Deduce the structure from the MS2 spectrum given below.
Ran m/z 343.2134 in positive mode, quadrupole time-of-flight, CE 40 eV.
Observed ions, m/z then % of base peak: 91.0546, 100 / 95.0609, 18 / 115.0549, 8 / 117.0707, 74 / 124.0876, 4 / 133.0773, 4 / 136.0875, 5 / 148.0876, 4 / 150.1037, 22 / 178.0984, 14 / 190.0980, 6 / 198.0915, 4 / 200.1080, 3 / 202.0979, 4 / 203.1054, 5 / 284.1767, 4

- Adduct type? [M+H]+
- formula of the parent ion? C19H27N4O2+
- Interpreted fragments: 190.0980 C10H12N3O+; 178.0984 C9H12N3O+; 150.1037 C8H12N3+; 136.0875 C7H10N3+; 117.0707 C9H9+; 115.0549 C9H7+; 95.0609 C5H7N2+; 91.0546 C7H7+
- Which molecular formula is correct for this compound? C19H26N4O2
- In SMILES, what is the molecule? COCC(Cc1ccccc1)NC1CCC(=O)NC1c1ccnn1C
